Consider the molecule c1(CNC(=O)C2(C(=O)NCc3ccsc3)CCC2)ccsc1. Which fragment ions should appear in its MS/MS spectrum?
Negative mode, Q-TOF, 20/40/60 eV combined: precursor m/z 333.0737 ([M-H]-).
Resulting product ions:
dominant [above 30% of base peak]: 194.0644. intermediate [5-30%]: 333.0744; 166.0335; 112.0229; 111.0149; 98.0614; 82.9969.
CCS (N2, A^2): 181.0
